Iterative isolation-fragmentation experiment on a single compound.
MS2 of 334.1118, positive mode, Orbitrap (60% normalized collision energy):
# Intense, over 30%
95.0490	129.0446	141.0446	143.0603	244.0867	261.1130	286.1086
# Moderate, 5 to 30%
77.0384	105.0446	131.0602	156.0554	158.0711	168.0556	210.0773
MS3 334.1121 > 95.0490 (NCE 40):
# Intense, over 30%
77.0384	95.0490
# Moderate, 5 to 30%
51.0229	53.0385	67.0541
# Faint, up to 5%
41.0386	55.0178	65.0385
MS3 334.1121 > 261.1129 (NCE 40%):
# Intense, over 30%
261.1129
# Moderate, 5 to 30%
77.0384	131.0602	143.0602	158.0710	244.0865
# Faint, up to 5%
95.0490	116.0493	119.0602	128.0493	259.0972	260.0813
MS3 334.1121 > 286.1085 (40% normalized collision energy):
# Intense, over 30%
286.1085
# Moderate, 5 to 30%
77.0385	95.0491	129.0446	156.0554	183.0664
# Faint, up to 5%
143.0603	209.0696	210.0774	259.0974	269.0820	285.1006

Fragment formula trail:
C18H16N5S+ -(CH4S)-> C17H12N5+
adduct: [M+H]+
formula: C18H15N5S
smiles: CSc1nc(Nc2ccccc2)c2cnn(-c3ccccc3)c2n1
